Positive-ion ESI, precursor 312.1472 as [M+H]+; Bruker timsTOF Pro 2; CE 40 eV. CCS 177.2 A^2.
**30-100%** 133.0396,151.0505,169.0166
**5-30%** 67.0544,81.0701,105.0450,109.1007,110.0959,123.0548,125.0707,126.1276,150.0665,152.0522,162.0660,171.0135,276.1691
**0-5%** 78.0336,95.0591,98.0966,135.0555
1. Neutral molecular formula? C15H22ClN3O2
2. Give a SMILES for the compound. Cc1c(Cl)cncc1NC(=O)N1CCCC(CCO)CC1
3. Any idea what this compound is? N-(5-chloro-4-methylpyridin-3-yl)-4-(2-hydroxyethyl)azepane-1-carboxamide
